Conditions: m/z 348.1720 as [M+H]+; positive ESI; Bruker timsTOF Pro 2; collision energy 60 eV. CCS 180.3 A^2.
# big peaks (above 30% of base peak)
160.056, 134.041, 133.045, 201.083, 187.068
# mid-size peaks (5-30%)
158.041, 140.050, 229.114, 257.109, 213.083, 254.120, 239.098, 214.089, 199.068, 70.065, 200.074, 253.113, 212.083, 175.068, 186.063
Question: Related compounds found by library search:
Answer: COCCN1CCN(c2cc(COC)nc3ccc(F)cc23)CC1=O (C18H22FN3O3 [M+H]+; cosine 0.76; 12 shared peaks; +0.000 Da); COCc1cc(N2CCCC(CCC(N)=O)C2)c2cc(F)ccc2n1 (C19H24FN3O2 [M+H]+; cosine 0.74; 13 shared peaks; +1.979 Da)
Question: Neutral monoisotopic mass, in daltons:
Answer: 347.1645
Question: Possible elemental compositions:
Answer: C18H22FN3O3 (+0.6 ppm), C20H26ClNO2 (-1.4 ppm), C15H26FN3O3S (-9.1 ppm); 49 CHNOPSFCl formulas within 10 ppm
Question: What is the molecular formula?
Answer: C18H22FN3O3
Question: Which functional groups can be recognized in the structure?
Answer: amide; alcohol; methoxy; benzene ring; pyridine; piperidine; aryl fluoride
Question: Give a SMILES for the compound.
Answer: c1cc(F)cc2c(N3CCCC(O)(CC(N)=O)C3)cc(COC)nc12
